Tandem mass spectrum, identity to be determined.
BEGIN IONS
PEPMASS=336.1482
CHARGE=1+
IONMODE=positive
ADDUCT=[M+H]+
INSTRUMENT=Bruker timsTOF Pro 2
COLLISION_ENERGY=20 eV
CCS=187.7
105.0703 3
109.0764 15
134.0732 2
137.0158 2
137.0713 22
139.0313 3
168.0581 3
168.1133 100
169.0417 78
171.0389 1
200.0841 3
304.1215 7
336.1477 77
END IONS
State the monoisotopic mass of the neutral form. 335.1401
Give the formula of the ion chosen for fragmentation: C17H23ClN3O2+
Which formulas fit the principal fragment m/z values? 304.1215 C16H19ClN3O+; 169.0417 C9H10ClO+; 168.1133 C8H14N3O+; 139.0313 C8H8Cl+; 137.0713 C7H9N2O+; 109.0764 C6H9N2+; 105.0703 C8H9+
Give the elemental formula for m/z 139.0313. C8H8Cl+
Detected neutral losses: CH4O (methanol) to 304.1215
Based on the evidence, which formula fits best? C17H22ClN3O2
Rings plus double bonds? 8
What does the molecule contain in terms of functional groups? amide; methoxy; benzene ring; pyrazole; aryl chloride
Structure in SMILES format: COCC(c1ccc(Cl)cc1)N(C)C(=O)Cc1c(C)n[nH]c1C
